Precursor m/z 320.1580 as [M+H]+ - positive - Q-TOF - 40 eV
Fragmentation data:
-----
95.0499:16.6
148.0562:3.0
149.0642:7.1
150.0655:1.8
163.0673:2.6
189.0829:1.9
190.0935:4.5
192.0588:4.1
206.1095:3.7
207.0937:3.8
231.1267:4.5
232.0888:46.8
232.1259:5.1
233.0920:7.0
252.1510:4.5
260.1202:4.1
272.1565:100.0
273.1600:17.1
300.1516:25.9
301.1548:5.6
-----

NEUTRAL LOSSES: FH (hydrogen fluoride) to 300.1516
FORMULA: C17H19F2N3O
SMILES: Cc1cc(C)n(-c2ccc(NC(=O)C3(F)CCCC3)cc2F)n1
